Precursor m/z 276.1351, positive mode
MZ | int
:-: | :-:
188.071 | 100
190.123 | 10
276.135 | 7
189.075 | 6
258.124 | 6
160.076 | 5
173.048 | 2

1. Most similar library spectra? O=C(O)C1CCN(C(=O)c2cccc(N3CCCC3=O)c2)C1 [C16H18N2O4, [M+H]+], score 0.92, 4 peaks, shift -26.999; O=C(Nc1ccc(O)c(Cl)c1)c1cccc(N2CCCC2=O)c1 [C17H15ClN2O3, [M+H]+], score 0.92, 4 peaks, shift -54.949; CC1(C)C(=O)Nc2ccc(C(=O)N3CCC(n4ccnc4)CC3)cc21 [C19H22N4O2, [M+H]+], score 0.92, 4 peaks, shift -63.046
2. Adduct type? [M+H]+
3. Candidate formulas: C9H20F3N3OS (-0.3 ppm), C6H19ClFN7O2 (+2.0 ppm), C14H17N3O3 (+3.0 ppm), C14H17F4N (-6.9 ppm), C11H21N3O3S (-9.2 ppm); 17 CHNOPSFCl formulas within 10 ppm
4. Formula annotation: C14H17N3O3
5. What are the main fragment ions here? 258.124 C14H16N3O2+
6. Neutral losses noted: H2O (water) to 258.124
7. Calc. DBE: 8
8. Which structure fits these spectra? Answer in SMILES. CCc1c(C(=O)O)nnn1-c1ccc(OC(C)C)cc1
9. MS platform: Bruker timsTOF Pro 2
10. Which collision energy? 20 eV
11. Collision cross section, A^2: 168.4
